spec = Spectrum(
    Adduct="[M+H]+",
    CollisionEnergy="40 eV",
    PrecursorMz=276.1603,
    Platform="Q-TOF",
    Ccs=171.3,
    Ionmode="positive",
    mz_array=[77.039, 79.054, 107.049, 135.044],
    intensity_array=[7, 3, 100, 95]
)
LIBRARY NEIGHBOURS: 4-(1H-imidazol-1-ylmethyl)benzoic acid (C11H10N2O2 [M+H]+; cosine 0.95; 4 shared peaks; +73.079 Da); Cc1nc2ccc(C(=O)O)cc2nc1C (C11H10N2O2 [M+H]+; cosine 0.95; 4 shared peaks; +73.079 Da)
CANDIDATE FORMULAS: C13H22FNO4 (-1.0 ppm), C16H21NO3 (+3.2 ppm), C14H18FN5 (-5.8 ppm), C11H22ClN5O (+6.3 ppm); 11 CHNOPSFCl formulas within 10 ppm
FORMULA: C16H21NO3
FRAGMENTS: 135.044 C8H7O2+; 107.049 C7H7O+; 77.039 C6H5+
SMILES: CN(Cc1ccc(C(=O)O)cc1)C(=O)CCC1CCC1
NAME: 4-[(3-cyclobutyl-N-methylpropanamido)methyl]benzoic acid
